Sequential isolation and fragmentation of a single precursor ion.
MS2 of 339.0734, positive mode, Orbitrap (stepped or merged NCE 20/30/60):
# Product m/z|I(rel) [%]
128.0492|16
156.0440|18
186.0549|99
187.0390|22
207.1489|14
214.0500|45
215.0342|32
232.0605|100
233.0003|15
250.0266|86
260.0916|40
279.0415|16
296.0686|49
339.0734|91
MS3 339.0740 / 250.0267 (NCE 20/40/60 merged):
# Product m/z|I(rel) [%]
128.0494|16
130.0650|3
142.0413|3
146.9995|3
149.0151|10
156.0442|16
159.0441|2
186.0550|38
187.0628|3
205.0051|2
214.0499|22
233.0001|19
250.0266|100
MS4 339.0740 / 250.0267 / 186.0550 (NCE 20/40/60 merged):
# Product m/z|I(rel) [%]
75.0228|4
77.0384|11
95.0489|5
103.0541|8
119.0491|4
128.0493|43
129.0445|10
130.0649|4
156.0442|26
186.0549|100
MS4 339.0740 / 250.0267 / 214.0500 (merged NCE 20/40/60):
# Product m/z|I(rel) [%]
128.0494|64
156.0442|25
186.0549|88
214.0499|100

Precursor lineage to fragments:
C15H16ClN2O5+, minus C3H7NO2 gives C12H9ClNO3+, minus CHClO gives C11H8NO2+
C15H16ClN2O5+, minus C3H7NO2 gives C12H9ClNO3+, minus ClH gives C12H8NO3+
1. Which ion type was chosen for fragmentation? [M+H]+
2. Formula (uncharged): C15H15ClN2O5
3. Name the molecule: ethyl 4-(6-chloro-1,3-benzodioxol-5-yl)-6-methyl-2-oxo-1,2,3,4-tetrahydro-5-pyrimidinecarboxylate
4. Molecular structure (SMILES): C(=O)(OCC)C1=C(C)NC(=O)NC1c1cc2c(cc1Cl)OCO2
